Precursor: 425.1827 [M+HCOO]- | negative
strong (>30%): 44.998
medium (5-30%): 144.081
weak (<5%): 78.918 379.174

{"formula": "C21H24N4O3", "smiles": "Cc1cc(-n2cc(C(=O)NCc3ccc(OC)c(OCC)c3)nn2)ccc1C", "instrument": "Orbitrap ID-X", "collision_energy": "15% (normalized)"}
